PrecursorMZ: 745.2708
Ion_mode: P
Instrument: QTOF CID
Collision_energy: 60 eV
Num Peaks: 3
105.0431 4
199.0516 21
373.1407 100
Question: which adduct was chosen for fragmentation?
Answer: [2M+H]+
Question: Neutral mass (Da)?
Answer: 372.1335
Question: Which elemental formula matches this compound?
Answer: C20H16N6O2
Question: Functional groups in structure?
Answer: amide; benzene ring
Question: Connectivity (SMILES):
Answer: c1ccc(NC(=O)c2ccc(=O)n(-c3ccccc3)n2)cc1-c1nncn1C
